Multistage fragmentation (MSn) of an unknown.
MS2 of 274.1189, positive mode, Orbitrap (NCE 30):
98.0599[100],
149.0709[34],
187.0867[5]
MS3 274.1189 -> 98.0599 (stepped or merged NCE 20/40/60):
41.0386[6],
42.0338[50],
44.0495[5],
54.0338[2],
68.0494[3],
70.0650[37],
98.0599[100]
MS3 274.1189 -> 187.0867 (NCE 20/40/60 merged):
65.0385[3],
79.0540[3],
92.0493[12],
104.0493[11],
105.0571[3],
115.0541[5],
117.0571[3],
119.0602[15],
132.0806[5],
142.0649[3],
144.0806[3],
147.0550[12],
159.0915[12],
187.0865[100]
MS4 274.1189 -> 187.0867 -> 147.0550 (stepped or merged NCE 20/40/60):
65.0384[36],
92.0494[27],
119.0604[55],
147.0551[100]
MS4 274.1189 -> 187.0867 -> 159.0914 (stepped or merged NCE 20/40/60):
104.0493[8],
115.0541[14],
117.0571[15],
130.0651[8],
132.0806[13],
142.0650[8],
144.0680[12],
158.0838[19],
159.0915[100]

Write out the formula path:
C14H16N3O3+ -(C9H8N2O2)-> C5H8NO+
C14H16N3O3+ -(C3H5NO2)-> C11H11N2O+ -(C3H4)-> C8H7N2O+
C14H16N3O3+ -(C3H5NO2)-> C11H11N2O+ -(CO)-> C10H11N2+
Precursor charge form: [M+H]+. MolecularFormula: C14H15N3O3. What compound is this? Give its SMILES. CN1C(=O)CCC(N2Cc3c(N)cccc3C2=O)C1=O.
